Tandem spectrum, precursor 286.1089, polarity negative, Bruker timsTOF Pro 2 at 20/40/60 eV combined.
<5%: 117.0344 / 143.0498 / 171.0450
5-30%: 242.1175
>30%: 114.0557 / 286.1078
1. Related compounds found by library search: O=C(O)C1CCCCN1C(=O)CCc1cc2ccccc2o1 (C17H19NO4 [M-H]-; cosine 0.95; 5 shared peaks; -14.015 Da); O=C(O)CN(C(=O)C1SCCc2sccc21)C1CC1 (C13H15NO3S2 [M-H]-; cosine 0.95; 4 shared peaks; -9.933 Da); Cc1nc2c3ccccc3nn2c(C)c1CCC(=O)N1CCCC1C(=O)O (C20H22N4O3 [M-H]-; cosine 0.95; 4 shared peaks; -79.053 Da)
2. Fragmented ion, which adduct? [M-H]-
3. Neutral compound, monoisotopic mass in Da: 287.1158
4. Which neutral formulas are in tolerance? C16H17NO4 (+1.5 ppm), C11H17F4NO3 (+6.0 ppm), C9H14FN7O3 (+6.8 ppm), C11H23F2NOS2 (-9.5 ppm), C9H22NO7P (+9.7 ppm); 31 CHNOPSFCl formulas within 10 ppm
5. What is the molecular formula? C16H17NO4
6. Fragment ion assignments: 242.1175 C15H16NO2-; 143.0498 C10H7O-; 117.0344 C8H5O-; 114.0557 C5H8NO2-
7. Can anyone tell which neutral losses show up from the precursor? CO2 (carbon dioxide) to 242.1175
8. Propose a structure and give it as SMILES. O=C(O)C1CCCN1C(=O)CCc1cc2ccccc2o1
